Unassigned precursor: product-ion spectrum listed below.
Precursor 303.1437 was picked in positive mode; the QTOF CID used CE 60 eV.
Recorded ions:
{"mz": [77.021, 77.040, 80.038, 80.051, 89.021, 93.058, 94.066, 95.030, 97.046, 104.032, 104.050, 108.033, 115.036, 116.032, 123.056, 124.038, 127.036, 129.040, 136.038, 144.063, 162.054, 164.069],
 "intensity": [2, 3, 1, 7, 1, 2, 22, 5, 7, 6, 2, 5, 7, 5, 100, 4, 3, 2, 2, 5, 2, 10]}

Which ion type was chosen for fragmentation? [M+H]+
Precursor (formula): C13H18F3N4O+
Determine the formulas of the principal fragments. 164.069 C7H9F3N+; 123.056 C6H7N2O+; 104.032 C4H4F2N+
Write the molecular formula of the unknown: C13H17F3N4O
Ring/double-bond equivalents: 6
Detected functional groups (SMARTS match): amide, secondary amine, piperidine, pyrrolidine, pyrazole, trifluoromethyl
Deduced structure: CCc1cc(C(=O)NCC23CNCC2(C(F)(F)F)C3)n[nH]1
